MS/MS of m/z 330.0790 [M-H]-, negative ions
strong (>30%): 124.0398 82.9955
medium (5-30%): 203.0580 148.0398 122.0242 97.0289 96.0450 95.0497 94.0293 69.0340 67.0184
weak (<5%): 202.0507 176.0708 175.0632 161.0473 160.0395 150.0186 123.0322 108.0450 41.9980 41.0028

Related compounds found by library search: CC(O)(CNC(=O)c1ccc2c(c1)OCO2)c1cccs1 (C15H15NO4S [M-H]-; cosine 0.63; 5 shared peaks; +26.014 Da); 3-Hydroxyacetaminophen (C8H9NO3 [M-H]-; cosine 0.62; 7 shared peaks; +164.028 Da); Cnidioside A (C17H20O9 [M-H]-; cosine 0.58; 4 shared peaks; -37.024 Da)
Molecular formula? C17H17NO4S
Precursor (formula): C17H16NO4S-
Which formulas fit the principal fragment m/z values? 124.0398 C6H6NO2-, 96.0450 C5H6NO-, 82.9955 C4H3S-
Structure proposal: Cc1cc(C(=O)NCC(O)(c2ccoc2)c2cccs2)c(C)o1
Instrument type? Orbitrap ID-X
CE: 60% (normalized)
